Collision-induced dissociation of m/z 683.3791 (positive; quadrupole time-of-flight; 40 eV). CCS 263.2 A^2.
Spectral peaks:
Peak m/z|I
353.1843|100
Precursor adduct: [2M+Na]+
Mass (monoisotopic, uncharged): 330.1943
Which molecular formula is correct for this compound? C19H26N2O3
